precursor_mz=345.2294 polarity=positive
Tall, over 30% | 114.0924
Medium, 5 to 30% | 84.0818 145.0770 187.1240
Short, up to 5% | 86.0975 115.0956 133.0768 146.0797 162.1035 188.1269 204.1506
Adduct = [M+H]+
Candidate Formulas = C14H31F3N4S (-0.1 ppm), C11H30ClFN8O (+1.8 ppm), C19H28N4O2 (+2.6 ppm), C18H33ClN2O2 (-2.7 ppm), C14H29ClN8 (+5.1 ppm); 22 CHNOPSFCl formulas within 10 ppm
Formula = C19H28N4O2
Precursor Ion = C19H29N4O2+
Fragments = 204.1506 C12H18N3+, 187.1240 C12H15N2+, 145.0770 C9H9N2+, 114.0924 C6H12NO+, 84.0818 C5H10N+
Smiles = CCN1CCOCC1C(=O)NCCc1nc2ccccc2n1C(C)C
Instrument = Bruker timsTOF Pro 2
Collision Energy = 40 eV
Ccs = 184.7
